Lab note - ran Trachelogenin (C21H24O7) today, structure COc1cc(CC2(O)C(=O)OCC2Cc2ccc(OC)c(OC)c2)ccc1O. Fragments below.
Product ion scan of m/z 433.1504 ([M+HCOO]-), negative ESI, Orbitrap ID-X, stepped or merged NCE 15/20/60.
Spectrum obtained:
minor, <5%: 329.140 | moderate, 5-30%: 136.052 [C8H8O2-] 193.086 [C11H13O3-] 44.998 [CHO2-] 122.037 [C7H6O2-] 121.029 [C7H5O2-] | major, >30%: 387.145 [C21H23O7-] 99.008 [C4H3O3-]
